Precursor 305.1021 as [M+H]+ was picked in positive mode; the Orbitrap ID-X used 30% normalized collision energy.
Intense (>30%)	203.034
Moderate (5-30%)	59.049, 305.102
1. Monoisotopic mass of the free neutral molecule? 304.0947
2. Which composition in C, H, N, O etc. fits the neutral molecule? C16H16O6
3. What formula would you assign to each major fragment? 203.034 C11H7O4+, 59.049 C3H7O+
4. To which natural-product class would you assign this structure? Shikimates and Phenylpropanoids > Coumarins
5. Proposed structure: c1(=O)ccc2c(OCC(O)C(C)(C)O)c3ccoc3cc2o1
6. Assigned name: Oxypeucedanin
7. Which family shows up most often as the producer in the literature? Apiaceae
